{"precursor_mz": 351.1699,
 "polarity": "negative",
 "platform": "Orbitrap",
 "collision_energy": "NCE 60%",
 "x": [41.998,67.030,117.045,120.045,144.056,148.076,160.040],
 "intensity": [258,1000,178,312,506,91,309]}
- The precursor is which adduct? [M-H]-
- Which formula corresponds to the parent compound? C21H24N2O3
- Determine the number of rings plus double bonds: 11
